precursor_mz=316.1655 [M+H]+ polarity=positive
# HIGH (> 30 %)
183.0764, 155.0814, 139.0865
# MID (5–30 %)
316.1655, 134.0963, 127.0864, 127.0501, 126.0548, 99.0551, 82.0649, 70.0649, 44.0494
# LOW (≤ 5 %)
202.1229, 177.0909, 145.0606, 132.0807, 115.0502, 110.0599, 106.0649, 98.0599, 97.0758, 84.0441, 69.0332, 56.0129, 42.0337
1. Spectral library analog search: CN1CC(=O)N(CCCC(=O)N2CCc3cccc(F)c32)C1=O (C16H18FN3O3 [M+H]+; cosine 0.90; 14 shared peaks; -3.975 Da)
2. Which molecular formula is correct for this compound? C17H21N3O3
3. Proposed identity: 1-methyl-3-[4-(2-methyl-2,3-dihydro-1H-indol-1-yl)-4-oxobutyl]imidazolidine-2,4-dione
4. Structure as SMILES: CC1Cc2ccccc2N1C(=O)CCCN1C(=O)CN(C)C1=O
5. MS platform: Orbitrap ID-X
6. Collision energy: NCE 20/30/60 merged
